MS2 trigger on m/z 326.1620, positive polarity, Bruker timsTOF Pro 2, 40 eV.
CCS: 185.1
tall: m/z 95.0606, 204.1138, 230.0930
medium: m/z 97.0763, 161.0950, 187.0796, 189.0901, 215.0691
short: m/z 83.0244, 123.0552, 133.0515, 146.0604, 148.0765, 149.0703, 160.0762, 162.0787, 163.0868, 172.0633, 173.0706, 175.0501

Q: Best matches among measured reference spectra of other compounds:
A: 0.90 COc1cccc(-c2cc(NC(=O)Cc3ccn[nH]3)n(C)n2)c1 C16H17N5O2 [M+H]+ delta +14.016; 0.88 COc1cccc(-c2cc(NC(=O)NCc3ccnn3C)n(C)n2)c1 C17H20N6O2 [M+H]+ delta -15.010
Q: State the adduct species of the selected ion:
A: [M+H]+
Q: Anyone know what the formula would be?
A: C17H19N5O2
Q: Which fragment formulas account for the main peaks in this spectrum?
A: 230.0930 C12H12N3O2+; 215.0691 C11H9N3O2+; 204.1138 C11H14N3O+; 97.0763 C5H9N2+; 95.0606 C5H7N2+
Q: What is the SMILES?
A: COc1cccc(-c2cc(NC(=O)Cc3cc(C)[nH]n3)n(C)n2)c1
